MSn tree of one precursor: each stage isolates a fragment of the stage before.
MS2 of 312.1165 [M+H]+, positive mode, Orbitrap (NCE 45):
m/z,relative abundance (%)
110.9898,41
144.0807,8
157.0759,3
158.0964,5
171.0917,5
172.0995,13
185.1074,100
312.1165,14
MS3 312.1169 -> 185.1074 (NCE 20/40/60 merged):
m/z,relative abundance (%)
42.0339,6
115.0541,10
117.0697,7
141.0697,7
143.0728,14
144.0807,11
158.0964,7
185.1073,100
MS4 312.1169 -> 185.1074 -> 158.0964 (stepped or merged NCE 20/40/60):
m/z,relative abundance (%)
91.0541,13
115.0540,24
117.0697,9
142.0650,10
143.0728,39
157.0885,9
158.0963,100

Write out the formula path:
C17H18N3OS+ -(C5H5NOS)-> C12H13N2+ -(CHN)-> C11H12N+
{"formula": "C17H17N3OS", "smiles": "Cn1nccc1-c1ccc(CCNC(=O)c2ccsc2)cc1"}
